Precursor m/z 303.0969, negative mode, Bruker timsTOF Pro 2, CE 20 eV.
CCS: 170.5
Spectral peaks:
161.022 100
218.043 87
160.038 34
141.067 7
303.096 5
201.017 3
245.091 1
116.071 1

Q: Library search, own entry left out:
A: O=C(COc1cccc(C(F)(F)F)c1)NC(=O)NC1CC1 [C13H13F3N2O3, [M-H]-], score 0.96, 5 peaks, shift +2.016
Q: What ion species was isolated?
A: [M-H]-
Q: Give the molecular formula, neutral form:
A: C13H15F3N2O3
Q: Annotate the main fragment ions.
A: 218.043 C9H7F3NO2-, 161.022 C7H4F3O-, 141.067 C6H9N2O2-
Q: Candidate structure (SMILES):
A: CCCNC(=O)NC(=O)COc1cccc(C(F)(F)F)c1
